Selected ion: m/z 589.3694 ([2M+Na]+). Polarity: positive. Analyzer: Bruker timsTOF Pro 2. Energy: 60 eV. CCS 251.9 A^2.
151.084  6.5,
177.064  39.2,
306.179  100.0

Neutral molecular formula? C14H25N3O3. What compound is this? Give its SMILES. COC1CCC(NC(=O)NC2CCCN(C)C2=O)CC1.
